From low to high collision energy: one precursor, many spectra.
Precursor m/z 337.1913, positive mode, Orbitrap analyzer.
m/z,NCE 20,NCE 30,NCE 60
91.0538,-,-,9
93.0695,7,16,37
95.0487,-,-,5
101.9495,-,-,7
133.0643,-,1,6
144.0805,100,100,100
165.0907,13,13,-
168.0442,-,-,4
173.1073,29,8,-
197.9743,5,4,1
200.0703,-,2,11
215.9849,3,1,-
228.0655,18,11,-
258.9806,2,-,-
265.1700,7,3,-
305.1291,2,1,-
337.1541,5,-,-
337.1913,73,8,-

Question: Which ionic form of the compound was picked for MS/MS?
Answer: [M+H]+
Question: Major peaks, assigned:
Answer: 200.0703 C12H10NO2+; 165.0907 C10H13O2+; 144.0805 C10H10N+; 93.0695 C7H9+
Question: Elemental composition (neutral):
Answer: C21H24N2O2
Question: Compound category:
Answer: Alkaloids and derivatives > Ibogan-type alkaloids
Question: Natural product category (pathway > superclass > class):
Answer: Alkaloids > Tryptophan alkaloids > Iboga type
Question: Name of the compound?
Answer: Catharanthine
Question: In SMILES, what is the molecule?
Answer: C12(C(=O)OC)CC3C=C(CC)C1N(CCc1c2[nH]c2ccccc12)C3
